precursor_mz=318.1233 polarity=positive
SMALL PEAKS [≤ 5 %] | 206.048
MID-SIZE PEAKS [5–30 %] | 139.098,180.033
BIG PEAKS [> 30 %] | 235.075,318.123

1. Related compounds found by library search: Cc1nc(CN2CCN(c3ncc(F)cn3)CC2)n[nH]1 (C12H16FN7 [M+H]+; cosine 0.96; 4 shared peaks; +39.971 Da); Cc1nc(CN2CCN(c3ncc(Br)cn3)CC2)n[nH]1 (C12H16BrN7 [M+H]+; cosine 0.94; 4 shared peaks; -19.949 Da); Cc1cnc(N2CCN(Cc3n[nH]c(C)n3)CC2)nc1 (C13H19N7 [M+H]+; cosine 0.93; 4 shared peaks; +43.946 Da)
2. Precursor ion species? [M+H]+
3. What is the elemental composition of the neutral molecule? C14H16ClN7
4. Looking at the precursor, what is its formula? C14H17ClN7+
5. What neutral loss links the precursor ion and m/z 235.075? C3H5N3
6. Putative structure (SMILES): Cc1nc(CN2CCN(c3ncc(C#N)cc3Cl)CC2)n[nH]1
7. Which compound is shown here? 5-chloro-6-{4-[(5-methyl-1H-1,2,4-triazol-3-yl)methyl]piperazin-1-yl}pyridine-3-carbonitrile
8. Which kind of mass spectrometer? Bruker timsTOF Pro 2
9. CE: 20 eV
10. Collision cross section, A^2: 179.3
